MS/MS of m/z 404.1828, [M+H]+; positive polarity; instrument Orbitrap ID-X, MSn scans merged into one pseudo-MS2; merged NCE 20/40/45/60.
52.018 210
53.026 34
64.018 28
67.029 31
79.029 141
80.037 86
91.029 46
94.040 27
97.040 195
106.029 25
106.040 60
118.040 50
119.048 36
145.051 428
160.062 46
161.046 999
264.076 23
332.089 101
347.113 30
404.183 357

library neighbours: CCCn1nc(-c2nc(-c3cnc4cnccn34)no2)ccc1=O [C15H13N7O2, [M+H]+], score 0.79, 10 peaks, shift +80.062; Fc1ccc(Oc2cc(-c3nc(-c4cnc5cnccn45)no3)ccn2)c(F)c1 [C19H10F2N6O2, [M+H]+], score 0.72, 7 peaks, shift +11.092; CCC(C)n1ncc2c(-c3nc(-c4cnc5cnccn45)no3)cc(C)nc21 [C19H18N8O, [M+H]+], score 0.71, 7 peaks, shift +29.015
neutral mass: 403.1757
formula: C21H21N7O2
fragments: 347.113 C17H13N7O2+, 332.089 C16H10N7O2+, 160.062 C7H6N5+, 119.048 C6H5N3+, 118.040 C6H4N3+
smiles: CCc1cc(-c2nc(-c3cnc4cnccn34)no2)c2c(CC(C)(C)C)noc2n1
